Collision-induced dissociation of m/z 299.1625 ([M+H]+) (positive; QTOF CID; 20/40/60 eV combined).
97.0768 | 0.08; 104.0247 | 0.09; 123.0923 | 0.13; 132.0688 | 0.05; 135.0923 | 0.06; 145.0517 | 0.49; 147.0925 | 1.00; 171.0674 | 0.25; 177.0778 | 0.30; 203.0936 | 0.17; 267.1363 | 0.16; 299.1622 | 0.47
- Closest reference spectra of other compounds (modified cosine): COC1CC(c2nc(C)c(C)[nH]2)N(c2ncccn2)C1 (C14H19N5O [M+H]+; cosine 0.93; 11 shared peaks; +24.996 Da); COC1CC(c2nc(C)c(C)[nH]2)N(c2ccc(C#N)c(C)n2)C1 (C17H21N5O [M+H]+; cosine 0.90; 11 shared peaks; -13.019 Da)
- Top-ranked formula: C15H18N6O
- Assign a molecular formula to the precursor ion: C15H19N6O+
- Main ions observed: 177.0778 C8H9N4O+; 147.0925 C9H11N2+; 145.0517 C7H5N4+
- Annotation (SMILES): COC1CC(c2nc(C)c(C)[nH]2)N(c2nccc(C#N)n2)C1
- Annotated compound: 2-[(2S,4R)-2-(4,5-dimethyl-1H-imidazol-2-yl)-4-methoxypyrrolidin-1-yl]pyrimidine-4-carbonitrile
